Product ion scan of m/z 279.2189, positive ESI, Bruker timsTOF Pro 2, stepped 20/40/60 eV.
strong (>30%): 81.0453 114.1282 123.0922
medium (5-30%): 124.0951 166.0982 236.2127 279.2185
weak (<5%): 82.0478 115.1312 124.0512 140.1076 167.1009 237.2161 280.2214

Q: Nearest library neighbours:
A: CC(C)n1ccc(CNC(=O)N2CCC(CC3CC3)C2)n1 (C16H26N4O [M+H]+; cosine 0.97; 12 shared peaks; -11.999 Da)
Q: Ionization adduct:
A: [M+H]+
Q: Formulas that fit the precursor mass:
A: C14H31ClN2O (-3.1 ppm), C15H26N4O (+3.5 ppm), C14H30O5 (+8.3 ppm), C8H23FN10 (+9.0 ppm); 7 CHNOPSFCl formulas within 10 ppm
Q: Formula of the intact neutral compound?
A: C15H26N4O
Q: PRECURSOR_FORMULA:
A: C15H27N4O+
Q: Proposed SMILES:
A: CCC1(CC)CN(C(=O)NCc2ccn(C(C)C)n2)C1
